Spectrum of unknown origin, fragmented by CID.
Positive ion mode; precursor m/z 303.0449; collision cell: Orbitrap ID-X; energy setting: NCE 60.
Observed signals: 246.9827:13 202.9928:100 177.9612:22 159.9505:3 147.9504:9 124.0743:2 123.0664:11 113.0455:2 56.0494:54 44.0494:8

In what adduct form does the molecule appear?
[M+H]+
What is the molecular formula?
C10H15BrN4O2
Please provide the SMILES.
CC(C)(C)OC(=O)N1CCn2c(Br)nnc2C1
